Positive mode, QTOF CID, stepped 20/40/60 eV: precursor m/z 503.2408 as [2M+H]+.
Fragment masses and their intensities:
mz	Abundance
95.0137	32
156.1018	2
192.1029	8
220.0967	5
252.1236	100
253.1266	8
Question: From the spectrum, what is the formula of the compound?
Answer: C13H17NO4
Question: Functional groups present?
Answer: ester; amide; methoxy; piperidine; furan
Question: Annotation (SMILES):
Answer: COC(=O)C1CCN(C(=O)c2ccoc2)CC1C
